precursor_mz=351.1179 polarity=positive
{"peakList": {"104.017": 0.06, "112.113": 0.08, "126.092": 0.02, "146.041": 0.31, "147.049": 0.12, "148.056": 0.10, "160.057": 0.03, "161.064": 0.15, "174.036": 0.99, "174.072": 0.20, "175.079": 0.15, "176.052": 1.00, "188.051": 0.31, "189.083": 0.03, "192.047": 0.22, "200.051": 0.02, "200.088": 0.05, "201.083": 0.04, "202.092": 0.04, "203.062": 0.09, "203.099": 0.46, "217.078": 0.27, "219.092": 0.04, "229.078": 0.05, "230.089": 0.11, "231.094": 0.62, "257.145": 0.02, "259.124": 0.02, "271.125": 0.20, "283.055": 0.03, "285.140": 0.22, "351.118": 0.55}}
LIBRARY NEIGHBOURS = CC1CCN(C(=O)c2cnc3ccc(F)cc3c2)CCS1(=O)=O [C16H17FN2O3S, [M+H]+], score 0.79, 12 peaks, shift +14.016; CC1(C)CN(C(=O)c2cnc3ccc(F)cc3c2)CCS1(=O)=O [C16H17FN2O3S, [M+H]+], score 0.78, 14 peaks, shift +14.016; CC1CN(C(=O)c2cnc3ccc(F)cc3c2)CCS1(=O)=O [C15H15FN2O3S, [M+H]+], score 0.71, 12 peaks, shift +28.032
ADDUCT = [M+H]+
FORMULA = C17H19FN2O3S
FRAGMENTS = 231.094 C13H12FN2O+, 203.099 C12H12FN2+, 188.051 C11H7FNO+, 174.036 C10H5FNO+, 146.041 C9H5FN+
SMILES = CC1(C)CCN(C(=O)c2cnc3ccc(F)cc3c2)CCS1(=O)=O
NAME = 4-(6-fluoroquinoline-3-carbonyl)-7,7-dimethyl-1lambda6,4-thiazepane-1,1-dione
INSTRUMENT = Bruker timsTOF Pro 2
COLLISION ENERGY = 40 eV
CCS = 181.7
